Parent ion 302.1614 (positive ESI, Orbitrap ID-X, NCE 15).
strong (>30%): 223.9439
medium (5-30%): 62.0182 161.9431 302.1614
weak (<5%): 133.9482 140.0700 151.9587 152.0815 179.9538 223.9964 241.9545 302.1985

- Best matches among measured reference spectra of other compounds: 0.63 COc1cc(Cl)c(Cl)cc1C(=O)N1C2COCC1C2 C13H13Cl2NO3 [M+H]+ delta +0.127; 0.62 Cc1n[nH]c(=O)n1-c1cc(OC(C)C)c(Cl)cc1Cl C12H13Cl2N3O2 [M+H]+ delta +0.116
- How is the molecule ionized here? [M+H]+
- How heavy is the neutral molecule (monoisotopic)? 301.1539
- Formulas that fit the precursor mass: C15H19N5O2 (+0.8 ppm), C15H27NOS2 (+2.4 ppm), C12H20FN5O3 (-3.0 ppm); 10 CHNOPSFCl formulas within 5 ppm
- Suggest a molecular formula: C15H19N5O2
